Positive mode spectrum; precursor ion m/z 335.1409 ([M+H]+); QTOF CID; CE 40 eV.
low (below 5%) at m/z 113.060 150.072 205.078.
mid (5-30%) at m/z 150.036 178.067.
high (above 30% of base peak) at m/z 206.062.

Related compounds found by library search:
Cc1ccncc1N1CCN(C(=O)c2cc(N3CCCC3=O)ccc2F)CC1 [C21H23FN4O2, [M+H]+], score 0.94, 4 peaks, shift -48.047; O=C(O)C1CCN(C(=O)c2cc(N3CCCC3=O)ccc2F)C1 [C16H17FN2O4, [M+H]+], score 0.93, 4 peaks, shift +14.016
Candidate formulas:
C17H19FN2O4 (+2.2 ppm), C11H21F3N2O6 (-4.6 ppm), C12H17F3N6O2 (-8.6 ppm), C11H24ClFN2O6 (+8.8 ppm); 65 CHNOPSFCl formulas within 10 ppm
Candidate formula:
C17H19FN2O4
Double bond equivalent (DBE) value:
9
Candidate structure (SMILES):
CC(NC(=O)c1cc(N2CCCC2=O)ccc1F)(C(=O)O)C1CC1
State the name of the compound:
2-cyclopropyl-2-{[2-fluoro-5-(2-oxopyrrolidin-1-yl)phenyl]formamido}propanoic acid
